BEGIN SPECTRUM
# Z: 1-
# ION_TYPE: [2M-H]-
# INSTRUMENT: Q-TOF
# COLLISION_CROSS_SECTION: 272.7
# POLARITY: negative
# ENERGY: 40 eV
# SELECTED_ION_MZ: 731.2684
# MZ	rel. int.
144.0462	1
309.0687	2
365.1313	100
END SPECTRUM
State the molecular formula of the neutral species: C21H19FN2O3. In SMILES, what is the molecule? Fc1ccc2c(c1)OC(C)(C)CC2NC(=O)c1c[nH]c(=O)c2ccccc12.
